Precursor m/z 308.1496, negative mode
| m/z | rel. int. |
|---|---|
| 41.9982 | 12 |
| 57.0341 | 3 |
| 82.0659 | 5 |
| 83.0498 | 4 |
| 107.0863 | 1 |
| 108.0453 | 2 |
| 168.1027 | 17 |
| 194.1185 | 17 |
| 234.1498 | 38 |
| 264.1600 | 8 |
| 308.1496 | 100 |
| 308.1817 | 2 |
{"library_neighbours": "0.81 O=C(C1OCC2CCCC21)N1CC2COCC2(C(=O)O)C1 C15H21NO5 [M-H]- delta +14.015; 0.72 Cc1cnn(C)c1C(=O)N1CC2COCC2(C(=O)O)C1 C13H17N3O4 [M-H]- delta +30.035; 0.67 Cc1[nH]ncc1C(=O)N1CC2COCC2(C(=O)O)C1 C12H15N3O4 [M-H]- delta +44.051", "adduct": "[M-H]-", "neutral_mass": "309.1576", "candidate_formulas": "C10H24N5O4P (+0.9 ppm), C16H23NO5 (-2.4 ppm), C9H20FN7O4 (+2.6 ppm); 8 CHNOPSFCl formulas within 5 ppm", "formula": "C16H23NO5", "fragments": "264.1600 C15H22NO3-; 234.1498 C14H20NO2-; 194.1185 C11H16NO2-; 168.1027 C9H14NO2-; 83.0498 C5H7O-; 82.0659 C5H8N-; 41.9982 CNO-", "rdbe": "6", "groups": "carboxylic acid, amide, pyrrolidine", "smiles": "O=C(O)C12COCC1CN(C(=O)C1(C3CC3)CCOCC1)C2", "instrument": "Orbitrap ID-X, MSn scans merged into one pseudo-MS2", "collision_energy": "merged NCE 20/40/45/60"}
